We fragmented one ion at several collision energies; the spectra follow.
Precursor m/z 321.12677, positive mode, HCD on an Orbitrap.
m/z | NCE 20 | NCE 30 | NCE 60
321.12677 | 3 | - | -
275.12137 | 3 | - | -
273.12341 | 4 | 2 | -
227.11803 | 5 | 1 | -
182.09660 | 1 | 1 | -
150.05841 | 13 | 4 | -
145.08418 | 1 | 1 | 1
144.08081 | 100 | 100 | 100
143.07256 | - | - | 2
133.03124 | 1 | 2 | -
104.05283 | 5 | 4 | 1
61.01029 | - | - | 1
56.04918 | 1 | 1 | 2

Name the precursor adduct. [M+H]+
Main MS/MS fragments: 150.05841 C5H12NO2S+; 144.08081 C10H10N+
Formula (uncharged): C16H20N2O3S
Q: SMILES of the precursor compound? CSCCC(NC(=O)Cc1c(C)[nH]c2ccccc12)C(=O)O
